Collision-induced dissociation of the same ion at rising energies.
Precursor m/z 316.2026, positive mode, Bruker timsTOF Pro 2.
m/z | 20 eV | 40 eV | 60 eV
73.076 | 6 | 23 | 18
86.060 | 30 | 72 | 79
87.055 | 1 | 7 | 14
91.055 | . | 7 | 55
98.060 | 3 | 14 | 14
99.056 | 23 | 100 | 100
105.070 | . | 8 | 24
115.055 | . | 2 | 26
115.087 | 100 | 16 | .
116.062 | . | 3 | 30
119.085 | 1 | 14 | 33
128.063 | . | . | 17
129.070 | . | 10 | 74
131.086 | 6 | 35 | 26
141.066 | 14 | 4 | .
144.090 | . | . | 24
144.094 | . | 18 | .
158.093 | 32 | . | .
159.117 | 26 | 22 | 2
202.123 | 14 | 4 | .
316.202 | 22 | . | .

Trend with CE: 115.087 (C5H11N2O+) dominant early, 99.056 (C4H7N2O+) dominant late.
Question: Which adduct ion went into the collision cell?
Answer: [M+H]+
Question: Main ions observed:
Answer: 202.123 C13H16NO+, 159.117 C12H15+, 158.093 C6H12N3O2+, 144.094 C11H12+, 144.090 C6H12N2O2+, 141.066 C6H9N2O2+, 131.086 C10H11+, 129.070 C10H9+
Question: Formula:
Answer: C18H25N3O2
Question: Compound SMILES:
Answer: Cc1ccc(C2(CNC(=O)N3CCNC(=O)CC3)CC2)c(C)c1
